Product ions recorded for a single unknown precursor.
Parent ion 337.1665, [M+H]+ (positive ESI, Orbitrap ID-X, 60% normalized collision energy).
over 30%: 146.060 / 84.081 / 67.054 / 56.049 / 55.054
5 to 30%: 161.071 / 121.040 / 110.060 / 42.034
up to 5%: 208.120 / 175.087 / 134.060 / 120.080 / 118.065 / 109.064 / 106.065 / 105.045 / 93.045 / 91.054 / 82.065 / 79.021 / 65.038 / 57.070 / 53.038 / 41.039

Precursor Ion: C19H21N4O2+
Fragments: 161.071 C9H9N2O+, 146.060 C9H8NO+, 121.040 C6H5N2O+, 110.060 C6H8NO+, 84.081 C5H10N+, 67.054 C5H7+, 56.049 C3H6N+, 55.054 C4H7+
Diagnostic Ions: 84.081 = tetrahydropyridinium (piperidine type)
Formula: C19H20N4O2
Smiles: Cc1cccc(NC(=O)N2CCC(Oc3ncccc3C#N)CC2)c1
